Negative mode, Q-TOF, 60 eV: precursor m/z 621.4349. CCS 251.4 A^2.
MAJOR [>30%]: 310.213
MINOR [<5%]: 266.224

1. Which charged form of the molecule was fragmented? [2M-H]-
2. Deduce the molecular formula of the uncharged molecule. C16H29N3O3
3. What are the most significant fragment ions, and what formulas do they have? 310.213 C16H28N3O3-; 266.224 C15H28N3O-
4. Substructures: carboxylic acid, amide, tertiary amine, piperazine
5. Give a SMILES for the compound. CCC(C(=O)O)N1CCN(CC(=O)NC2CCCCC2)CC1
6. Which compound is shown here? 2-{4-[(cyclohexylcarbamoyl)methyl]piperazin-1-yl}butanoic acid
